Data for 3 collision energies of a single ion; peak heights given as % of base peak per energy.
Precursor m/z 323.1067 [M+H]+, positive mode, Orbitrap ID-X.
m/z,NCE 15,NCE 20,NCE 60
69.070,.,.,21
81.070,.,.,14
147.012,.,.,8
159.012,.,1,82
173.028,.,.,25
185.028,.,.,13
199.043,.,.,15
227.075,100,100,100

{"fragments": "227.075 C11H13ClFN2+, 199.043 C9H9ClFN2+, 185.028 C8H7ClFN2+, 173.028 C7H7ClFN2+, 159.012 C6H5ClFN2+, 81.070 C6H9+, 69.070 C5H9+", "formula": "C15H16ClFN4O", "smiles": "Fc1cc(Cl)cnc1N1CCC(COc2ncccn2)CC1", "name": "2-{[1-(5-chloro-3-fluoropyridin-2-yl)piperidin-4-yl]methoxy}pyrimidine"}
